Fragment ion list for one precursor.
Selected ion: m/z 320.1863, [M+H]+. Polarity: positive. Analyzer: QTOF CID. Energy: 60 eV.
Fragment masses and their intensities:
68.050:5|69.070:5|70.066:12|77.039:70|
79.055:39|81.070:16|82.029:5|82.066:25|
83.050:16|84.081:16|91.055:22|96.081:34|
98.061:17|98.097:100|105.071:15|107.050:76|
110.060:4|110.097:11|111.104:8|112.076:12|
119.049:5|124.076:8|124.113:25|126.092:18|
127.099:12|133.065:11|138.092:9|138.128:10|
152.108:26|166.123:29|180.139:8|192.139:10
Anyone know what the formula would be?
C18H25NO4
Structure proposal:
O=C(O)CCCCC(=O)N1CCCC(COc2ccccc2)C1
Name:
6-oxo-6-[3-(phenoxymethyl)piperidin-1-yl]hexanoic acid
